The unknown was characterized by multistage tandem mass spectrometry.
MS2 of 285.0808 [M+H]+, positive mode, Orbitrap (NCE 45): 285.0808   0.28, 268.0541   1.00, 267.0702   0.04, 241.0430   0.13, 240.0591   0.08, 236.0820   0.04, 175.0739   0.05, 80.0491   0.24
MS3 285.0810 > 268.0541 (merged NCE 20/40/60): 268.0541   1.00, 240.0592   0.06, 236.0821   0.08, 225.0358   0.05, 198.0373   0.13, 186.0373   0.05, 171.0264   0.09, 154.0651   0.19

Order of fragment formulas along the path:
C14H13N4OS+ -(H3N)-> C14H10N3OS+
1. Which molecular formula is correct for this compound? C14H12N4OS
2. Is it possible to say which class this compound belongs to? Diazanaphthalenes / Benzodiazines
3. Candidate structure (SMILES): Cc1ccc2[nH]c(N)nc(=O)c2c1Sc1ccncc1
4. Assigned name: Nolatrexed
